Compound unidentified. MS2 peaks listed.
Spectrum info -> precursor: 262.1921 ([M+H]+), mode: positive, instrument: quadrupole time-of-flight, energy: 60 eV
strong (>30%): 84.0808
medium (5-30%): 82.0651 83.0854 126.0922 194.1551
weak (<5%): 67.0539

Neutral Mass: 261.1841
Precursor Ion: C15H24N3O+
Fragments: 194.1551 C12H20NO+, 126.0922 C7H12NO+, 84.0808 C5H10N+, 83.0854 C6H11+, 82.0651 C5H8N+
Formula: C15H23N3O
Rdbe: 6
Groups: amide, pyrrolidine, pyrazole
Smiles: O=C(CC1CCCC1)N1CCCC1Cn1cccn1
Name: 2-cyclopentyl-1-{2-[(1H-pyrazol-1-yl)methyl]pyrrolidin-1-yl}ethan-1-one
